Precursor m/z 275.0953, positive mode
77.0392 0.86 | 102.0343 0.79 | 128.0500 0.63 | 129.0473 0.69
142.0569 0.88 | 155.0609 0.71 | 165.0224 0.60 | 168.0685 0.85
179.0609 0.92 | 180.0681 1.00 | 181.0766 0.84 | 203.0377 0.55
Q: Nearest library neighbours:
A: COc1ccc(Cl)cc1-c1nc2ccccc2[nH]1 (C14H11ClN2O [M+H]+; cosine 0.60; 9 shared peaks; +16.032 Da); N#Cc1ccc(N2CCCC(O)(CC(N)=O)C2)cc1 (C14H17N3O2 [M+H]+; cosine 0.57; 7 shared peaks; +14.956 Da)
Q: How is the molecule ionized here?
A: [M+H]+
Q: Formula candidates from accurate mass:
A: C12H18O5S (+1.9 ppm), C15H15ClN2O (+2.7 ppm), C8H17F2N2O4P (-5.0 ppm), C9H16F2O7 (+5.9 ppm); 33 CHNOPSFCl formulas within 10 ppm
Q: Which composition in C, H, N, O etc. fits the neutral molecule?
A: C15H15ClN2O
Q: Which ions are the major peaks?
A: 203.0377 C11H8ClN2+, 181.0766 C12H9N2+, 180.0681 C12H8N2+, 179.0609 C12H7N2+, 168.0685 C11H8N2+, 165.0224 C8H6ClN2+, 102.0343 C7H4N+, 77.0392 C6H5+
Q: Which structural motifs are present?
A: alcohol, aniline nitrogen, nitrile, benzene ring, pyrrolidine, aryl chloride
Q: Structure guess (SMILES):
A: OC1C2CC3CN(c4ccc(C#N)c(Cl)c4)C1C3C2
Q: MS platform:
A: Bruker timsTOF Pro 2
Q: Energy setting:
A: 60 eV
Q: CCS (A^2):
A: 163.4
